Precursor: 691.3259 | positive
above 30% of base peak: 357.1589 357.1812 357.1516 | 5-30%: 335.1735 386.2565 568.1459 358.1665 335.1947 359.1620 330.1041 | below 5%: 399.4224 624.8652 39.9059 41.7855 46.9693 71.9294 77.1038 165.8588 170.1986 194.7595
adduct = [2M+Na]+
neutral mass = 334.1681
formula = C21H22N2O2
smiles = O=C1CCCCN1CC(=O)N1CCc2c(-c3ccccc3)cccc21
instrument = Bruker timsTOF Pro 2
collision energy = 20 eV
ccs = 251.7
